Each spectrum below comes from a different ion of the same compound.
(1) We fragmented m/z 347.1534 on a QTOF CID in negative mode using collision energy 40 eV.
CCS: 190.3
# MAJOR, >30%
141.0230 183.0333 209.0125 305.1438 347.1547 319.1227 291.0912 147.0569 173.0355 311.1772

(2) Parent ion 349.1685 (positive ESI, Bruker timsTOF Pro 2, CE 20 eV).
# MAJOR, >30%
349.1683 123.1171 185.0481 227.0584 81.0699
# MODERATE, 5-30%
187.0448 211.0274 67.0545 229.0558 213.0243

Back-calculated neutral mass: 348.1607 from 347.1534 as [M-H]-; 348.1612 from 349.1685 as [M+H]+.
Elemental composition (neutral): C19H25ClN2O2. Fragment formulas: from the [M-H]- precursor, 319.1227 C17H20ClN2O2-; 305.1438 C17H22ClN2O-; 209.0125 C9H6ClN2O2-; 183.0333 C8H8ClN2O-; 141.0230 C6H6ClN2-. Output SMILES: CC(=O)Nc1cc(NC(=O)CC(C2CCC2)C2CCC2)ccc1Cl.
